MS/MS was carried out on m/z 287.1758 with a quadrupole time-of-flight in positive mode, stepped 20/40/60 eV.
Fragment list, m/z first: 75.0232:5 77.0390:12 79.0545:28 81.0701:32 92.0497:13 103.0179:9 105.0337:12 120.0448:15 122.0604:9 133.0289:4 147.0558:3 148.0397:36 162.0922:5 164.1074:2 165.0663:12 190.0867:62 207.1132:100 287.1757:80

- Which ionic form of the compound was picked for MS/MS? [M+H]+
- What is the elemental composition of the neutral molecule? C17H22N2O2
- Groups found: amide; benzene ring
- Enter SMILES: CCCNC(=O)c1cccc(C(=O)NC2CC=CCC2)c1
- Library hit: N1-(cyclohex-3-en-1-yl)-N3-propylbenzene-1,3-dicarboxamide
